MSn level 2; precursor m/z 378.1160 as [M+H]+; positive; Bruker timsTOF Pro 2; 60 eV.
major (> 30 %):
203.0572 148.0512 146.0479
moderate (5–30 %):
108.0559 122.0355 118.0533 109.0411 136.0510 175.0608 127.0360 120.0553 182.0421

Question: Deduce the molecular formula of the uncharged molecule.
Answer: C17H14F3N5O2
Question: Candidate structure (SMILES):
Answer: Cc1ccc(NC(=O)c2cnn(-c3ccc(=O)[nH]n3)c2C)cc1C(F)(F)F
